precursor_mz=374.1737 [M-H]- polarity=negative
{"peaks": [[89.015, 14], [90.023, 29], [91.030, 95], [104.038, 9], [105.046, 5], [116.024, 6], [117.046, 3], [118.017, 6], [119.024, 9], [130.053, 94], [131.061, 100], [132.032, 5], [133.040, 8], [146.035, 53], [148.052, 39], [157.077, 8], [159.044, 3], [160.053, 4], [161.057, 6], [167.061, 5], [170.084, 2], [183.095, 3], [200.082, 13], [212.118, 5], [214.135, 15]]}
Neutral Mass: 375.1808
Formula: C20H21N7O
Fragments: 214.135 C13H16N3-; 157.077 C10H9N2-; 146.035 C7H4N3O-; 131.061 C8H7N2-; 130.053 C8H6N2-
Groups: amide, benzene ring, pyridine, piperidine, imidazole
Smiles: Cn1nnc2c(C(=O)N3CCC(Cc4nc5ccccc5[nH]4)CC3)ccnc21
Instrument: Bruker timsTOF Pro 2
Collision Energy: 60 eV
Ccs: 206.8
